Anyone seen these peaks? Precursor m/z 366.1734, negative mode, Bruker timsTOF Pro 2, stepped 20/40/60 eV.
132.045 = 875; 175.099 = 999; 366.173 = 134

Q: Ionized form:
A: [M-H]-
Q: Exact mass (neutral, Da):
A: 367.1808
Q: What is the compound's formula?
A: C20H22FN5O
Q: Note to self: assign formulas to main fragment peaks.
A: 175.099 C9H11N4-
Q: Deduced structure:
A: CC(C)n1ncc2cc(NC(=O)NC3CC(c4ccc(F)cc4)C3)cnc21
